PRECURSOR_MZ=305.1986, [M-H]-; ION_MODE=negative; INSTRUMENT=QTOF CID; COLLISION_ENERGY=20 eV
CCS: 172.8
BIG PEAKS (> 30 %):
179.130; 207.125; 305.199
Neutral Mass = 306.2056
Candidate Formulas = C16H26N4O2 (+1.0 ppm), C16H34OS2 (+2.5 ppm), C15H31ClN2O2 (-5.0 ppm), C9H23FN10O (+6.0 ppm), C12H22N10 (+9.8 ppm); 12 CHNOPSFCl formulas within 10 ppm
Formula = C16H26N4O2
Smiles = CCN1CCN(C(=O)C2(O)CCCCC2)CC1c1ncc[nH]1
